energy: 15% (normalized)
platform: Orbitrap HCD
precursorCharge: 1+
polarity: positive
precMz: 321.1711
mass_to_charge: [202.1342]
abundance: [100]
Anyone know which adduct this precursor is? [M+H]+. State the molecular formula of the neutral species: C19H20N4O. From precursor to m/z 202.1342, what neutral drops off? C7H5NO. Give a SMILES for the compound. O=C(Nc1ccccc1)N1CCN(c2cccc3[nH]ccc23)CC1. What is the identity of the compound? iGOT1-01.
